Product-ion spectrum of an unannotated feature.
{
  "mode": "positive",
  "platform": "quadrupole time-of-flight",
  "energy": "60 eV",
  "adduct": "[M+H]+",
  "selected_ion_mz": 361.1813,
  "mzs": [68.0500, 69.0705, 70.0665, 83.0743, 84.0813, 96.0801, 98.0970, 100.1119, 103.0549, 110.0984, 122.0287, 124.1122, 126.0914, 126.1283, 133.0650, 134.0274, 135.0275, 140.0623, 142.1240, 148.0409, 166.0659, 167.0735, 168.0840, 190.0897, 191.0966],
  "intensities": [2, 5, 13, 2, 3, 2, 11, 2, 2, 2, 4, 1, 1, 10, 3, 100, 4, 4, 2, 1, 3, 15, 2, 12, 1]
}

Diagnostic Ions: 70.0665 = pyrrolinium (proline/pyrrolidine immonium)
Formula: C16H28N2O5S
Smiles: CCCCC(C(=O)N1CC(C)C(C)(C(=O)O)C1)N1CCCS1(=O)=O
